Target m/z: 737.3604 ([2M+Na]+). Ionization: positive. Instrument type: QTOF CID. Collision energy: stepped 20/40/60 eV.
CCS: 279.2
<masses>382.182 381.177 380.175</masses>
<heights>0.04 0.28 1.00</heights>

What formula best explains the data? C20H24FN3O2. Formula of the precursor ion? C40H48F2N6NaO4+.
